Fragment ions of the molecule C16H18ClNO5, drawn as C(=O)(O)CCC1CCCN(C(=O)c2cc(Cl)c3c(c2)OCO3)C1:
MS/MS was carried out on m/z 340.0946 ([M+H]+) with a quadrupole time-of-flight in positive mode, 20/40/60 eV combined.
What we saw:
major (>30%) | 182.985 [C8H4ClO3+]
moderate (5-30%) | 99.000 [C5H4Cl+], 154.990 [C7H4ClO2+], 340.095 [C16H19ClNO5+]
CCS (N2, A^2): 175.7
